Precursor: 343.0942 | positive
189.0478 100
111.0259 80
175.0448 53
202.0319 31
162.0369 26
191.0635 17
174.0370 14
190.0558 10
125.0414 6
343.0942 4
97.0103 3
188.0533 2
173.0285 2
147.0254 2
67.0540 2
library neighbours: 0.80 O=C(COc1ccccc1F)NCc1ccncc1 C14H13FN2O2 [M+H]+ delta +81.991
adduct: [M+H]+
formula: C18H18N2OS2
fragments: 202.0319 C11H8NOS+, 189.0478 C10H9N2S+, 175.0448 C10H9NS+, 162.0369 C9H8NS+, 111.0259 C6H7S+
groups: amide; pyridine; thiophene
smiles: Cc1ccsc1CCC(=O)NCc1ccnc(-c2ccsc2)c1
instrument: Orbitrap ID-X
collision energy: 60% (normalized)
